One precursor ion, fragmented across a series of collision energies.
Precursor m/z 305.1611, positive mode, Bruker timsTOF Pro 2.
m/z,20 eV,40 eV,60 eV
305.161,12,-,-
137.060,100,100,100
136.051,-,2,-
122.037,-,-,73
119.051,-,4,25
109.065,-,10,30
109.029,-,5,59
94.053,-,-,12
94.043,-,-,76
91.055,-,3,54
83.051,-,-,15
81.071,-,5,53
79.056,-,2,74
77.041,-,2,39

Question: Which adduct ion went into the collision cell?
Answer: [M+H]+
Question: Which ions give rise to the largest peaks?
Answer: 137.060 C8H9O2+, 122.037 C5H4N3O+, 119.051 C8H7O+, 109.065 C7H9O+, 109.029 C6H5O2+, 94.053 C5H6N2+, 94.043 C4H4N3+, 91.055 C7H7+
Question: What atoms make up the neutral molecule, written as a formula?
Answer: C15H20N4O3
Question: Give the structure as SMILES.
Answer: OC1(Cn2ccnn2)CCN(C(=O)c2ccoc2C(C)C)C1
